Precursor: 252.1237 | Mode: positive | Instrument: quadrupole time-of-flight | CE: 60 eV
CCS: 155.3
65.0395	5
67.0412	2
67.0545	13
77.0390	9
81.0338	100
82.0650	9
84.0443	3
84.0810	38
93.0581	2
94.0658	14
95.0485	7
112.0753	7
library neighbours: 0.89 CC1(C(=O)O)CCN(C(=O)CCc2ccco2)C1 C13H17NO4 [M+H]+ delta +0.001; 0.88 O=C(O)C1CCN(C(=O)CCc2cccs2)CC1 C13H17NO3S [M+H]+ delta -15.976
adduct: [M+H]+
formula: C13H17NO4
fragments: 112.0753 C6H10NO+, 95.0485 C6H7O+, 94.0658 C6H8N+, 84.0810 C5H10N+, 82.0650 C5H8N+, 81.0338 C5H5O+, 77.0390 C6H5+, 67.0545 C5H7+
smiles: N1(C(=O)CCc2ccco2)CCC(C(=O)O)CC1
